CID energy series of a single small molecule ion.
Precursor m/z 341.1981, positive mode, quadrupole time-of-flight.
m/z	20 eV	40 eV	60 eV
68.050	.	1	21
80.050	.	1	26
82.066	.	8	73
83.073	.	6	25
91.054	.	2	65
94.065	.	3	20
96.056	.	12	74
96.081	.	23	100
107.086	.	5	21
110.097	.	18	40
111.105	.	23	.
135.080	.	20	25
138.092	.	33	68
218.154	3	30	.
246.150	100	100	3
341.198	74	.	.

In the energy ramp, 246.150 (C15H20NO2+) starts as the base peak and 96.081 (C6H10N+) ends as it.
Adduct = [M+H]+
Formula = C19H24N4O2
Smiles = Cc1ccc(OCCN2CCC(C(=O)Nc3ncccn3)CC2)cc1
